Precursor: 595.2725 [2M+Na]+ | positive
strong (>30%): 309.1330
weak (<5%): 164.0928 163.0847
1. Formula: C15H18N4O2
2. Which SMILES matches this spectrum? CN(CC(=O)N1CCCC1)c1noc(-c2ccccc2)n1
3. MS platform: Bruker timsTOF Pro 2
4. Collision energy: 40 eV
5. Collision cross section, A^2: 236.7
